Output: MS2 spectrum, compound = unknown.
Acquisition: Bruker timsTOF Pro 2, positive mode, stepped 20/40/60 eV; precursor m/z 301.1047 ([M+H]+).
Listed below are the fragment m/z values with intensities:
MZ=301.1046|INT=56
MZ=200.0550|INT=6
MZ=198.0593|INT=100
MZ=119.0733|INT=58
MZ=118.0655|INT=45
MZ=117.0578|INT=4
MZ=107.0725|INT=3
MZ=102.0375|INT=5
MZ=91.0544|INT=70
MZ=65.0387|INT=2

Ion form [M+H]+; neutral M computed as 301.1047 - 1.0073 = 300.0974.
Formula: C13H20N2O2S2, +2.7 ppm, RDBE 5 (one of 45 candidates at 10 ppm).
Taking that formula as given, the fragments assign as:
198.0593 C9H12NO2S+, loss of C4H9NS
119.0733 C8H9N+, loss of C5H12NO2S2
118.0655 C8H8N+, loss of C5H13NO2S2
117.0578 C8H7N+, loss of C5H14NO2S2
102.0375 C4H8NS+, loss of C9H13NO2S
91.0544 C7H7+, loss of C6H14N2O2S2; benzyl/tropylium
Portions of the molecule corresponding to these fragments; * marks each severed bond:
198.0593 *Cc1cccc(NS(C)(=O)=O)c1C
119.0733 *Cc1cccc(N*)c1C
118.0655 *Cc1cccc(N*)c1C
117.0578 *Cc1cccc(N*)c1C
Structure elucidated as Cc1c(CN2CCSCC2)cccc1NS(C)(=O)=O; its formula is C13H20N2O2S2.
